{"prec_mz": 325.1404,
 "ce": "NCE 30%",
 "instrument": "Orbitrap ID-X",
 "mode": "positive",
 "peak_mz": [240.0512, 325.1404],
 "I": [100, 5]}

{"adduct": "[M+H]+", "formula": "C16H24N2OS2", "fragments": "240.0512 C11H14NOS2+", "smiles": "c1csc(C(=O)N2CCCSCC2CN2CCCCC2)c1"}
